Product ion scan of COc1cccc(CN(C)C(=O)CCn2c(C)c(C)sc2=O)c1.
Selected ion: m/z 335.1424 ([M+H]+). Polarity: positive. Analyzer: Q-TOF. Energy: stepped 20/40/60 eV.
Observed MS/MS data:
91.0546:179[C7H7+] 114.0375:147[C5H8NS+] 121.0652:634[C8H9O+] 130.0326:452[C5H8NOS+] 142.0326:167[C6H8NOS+] 184.0432:999[C8H10NO2S+] 206.1178:83[C12H16NO2+] 335.1422:68[C17H23N2O3S+]
